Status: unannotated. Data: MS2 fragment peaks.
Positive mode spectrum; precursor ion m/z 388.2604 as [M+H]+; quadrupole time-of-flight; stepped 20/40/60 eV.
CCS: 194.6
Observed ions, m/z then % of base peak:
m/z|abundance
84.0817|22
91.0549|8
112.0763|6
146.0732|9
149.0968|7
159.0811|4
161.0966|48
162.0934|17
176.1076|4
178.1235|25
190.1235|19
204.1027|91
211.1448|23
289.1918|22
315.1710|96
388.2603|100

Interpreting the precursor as [M+H]+ gives M = 388.2604 - 1.0073, i.e. 387.2531 Da.
Considering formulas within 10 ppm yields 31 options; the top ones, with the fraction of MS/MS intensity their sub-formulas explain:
C22H33N3O3 +2.4 ppm, 90%
C17H34ClN7O +4.6 ppm, 63%
C16H34N7O2P +5.1 ppm, 66%
Going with C22H33N3O3 here - most fragments fit it, +2.4 ppm off, RDBE 8.
Product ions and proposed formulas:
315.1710 C18H23N2O3+, loss of C4H11N
289.1918 C17H25N2O2+, loss of C5H9NO
211.1448 C11H19N2O2+, loss of C11H15NO
204.1027 C12H14NO2+, loss of C10H20N2O
178.1235 C11H16NO+, loss of C11H18N2O2
161.0966 C11H13O+, loss of C11H21N3O2
84.0817 C5H10N+, loss of C17H24N2O3; tetrahydropyridinium (piperidine type)
The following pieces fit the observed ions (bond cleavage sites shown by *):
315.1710 *C(=O)N1CCCC(C(=O)N2CCc3cccc(OC)c3CC2)C1
289.1918 *N1CCCC(C(=O)N2CCc3cccc(OC)c3CC2)C1
211.1448 *C(=O)C1CCCN(C(=O)NCC(C)C)C1
204.1027 *C(=O)N1CCc2cccc(OC)c2CC1
It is 3-(6-methoxy-2,3,4,5-tetrahydro-1H-3-benzazepine-3-carbonyl)-N-(2-methylpropyl)piperidine-1-carboxamide, C22H33N3O3; SMILES string COc1cccc2c1CCN(C(=O)C1CCCN(C(=O)NCC(C)C)C1)CC2.
